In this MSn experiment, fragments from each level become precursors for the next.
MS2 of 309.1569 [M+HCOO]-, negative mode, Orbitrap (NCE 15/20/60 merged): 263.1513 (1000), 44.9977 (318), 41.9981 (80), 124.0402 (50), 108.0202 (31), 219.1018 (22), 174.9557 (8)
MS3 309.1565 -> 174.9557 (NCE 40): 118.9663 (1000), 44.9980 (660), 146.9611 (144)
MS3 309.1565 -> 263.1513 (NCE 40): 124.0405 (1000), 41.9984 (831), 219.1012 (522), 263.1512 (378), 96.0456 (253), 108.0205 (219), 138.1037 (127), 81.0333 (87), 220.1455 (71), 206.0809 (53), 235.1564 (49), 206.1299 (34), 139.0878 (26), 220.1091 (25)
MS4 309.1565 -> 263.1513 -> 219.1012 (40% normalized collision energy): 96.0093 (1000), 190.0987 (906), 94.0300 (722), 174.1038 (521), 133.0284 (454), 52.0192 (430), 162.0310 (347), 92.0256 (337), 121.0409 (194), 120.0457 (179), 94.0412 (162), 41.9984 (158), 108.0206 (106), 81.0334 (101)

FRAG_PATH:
C14H21N4O4- -(CH2O2)-> C13H19N4O2- -(C2H6N)-> C11H13N3O2-
Top-ranked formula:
C13H20N4O2
Identify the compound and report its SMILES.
CC(C)Cn1cc(NC(=O)C2CCNC(=O)C2)cn1
